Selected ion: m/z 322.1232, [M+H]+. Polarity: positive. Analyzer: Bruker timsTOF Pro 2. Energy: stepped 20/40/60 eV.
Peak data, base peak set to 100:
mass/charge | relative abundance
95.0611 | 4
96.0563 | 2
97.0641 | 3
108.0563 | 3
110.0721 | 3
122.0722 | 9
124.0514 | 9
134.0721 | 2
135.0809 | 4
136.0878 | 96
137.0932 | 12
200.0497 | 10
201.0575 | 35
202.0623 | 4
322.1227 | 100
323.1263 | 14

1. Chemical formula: C15H19N3O3S
2. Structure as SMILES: Cc1ccc(C)c(OCc2nnc3n2CCS(=O)(=O)CC3)c1
